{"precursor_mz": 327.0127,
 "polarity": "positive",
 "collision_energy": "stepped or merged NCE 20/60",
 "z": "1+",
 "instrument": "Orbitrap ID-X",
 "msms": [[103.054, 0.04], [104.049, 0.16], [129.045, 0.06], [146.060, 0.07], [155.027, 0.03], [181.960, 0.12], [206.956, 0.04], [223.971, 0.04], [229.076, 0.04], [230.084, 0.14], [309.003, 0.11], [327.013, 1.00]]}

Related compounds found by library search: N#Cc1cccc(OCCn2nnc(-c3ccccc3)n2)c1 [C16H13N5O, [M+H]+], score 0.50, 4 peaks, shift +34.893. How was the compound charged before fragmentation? [M+H]+. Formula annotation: C16H11BrN2O. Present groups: benzene ring; pyrimidine; aryl bromide. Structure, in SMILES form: O=c1nc(-c2ccccc2)cc(-c2ccc(Br)cc2)[nH]1. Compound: 4-(4-bromophenyl)-6-phenyl-2-pyrimidinol.
